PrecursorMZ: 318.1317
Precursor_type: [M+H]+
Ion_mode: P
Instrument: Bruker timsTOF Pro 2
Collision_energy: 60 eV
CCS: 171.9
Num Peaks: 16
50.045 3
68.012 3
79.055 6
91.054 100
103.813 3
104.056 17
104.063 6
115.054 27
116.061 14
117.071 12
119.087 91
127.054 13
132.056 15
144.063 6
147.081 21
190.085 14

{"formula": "C15H18F3NO3", "fragments": "190.085 C11H12NO2+; 132.056 C9H8O+; 116.061 C9H8+; 115.054 C9H7+; 91.054 C7H7+", "smiles": "Cc1cc2c(cc1C)OC(C(=O)NCCC(O)C(F)(F)F)C2", "name": "5,6-dimethyl-N-(4,4,4-trifluoro-3-hydroxybutyl)-2,3-dihydro-1-benzofuran-2-carboxamide"}
